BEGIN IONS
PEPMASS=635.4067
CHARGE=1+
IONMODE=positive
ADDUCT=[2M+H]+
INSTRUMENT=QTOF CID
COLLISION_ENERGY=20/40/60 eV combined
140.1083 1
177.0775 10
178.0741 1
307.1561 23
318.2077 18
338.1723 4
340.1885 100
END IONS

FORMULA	C19H27NO3
RDBE	7
SMILES	c1(CCC(=O)N2CCCC(CC(=O)O)CC2)ccc(C)cc1C
NAME	2-{1-[3-(2,4-dimethylphenyl)propanoyl]azepan-4-yl}acetic acid
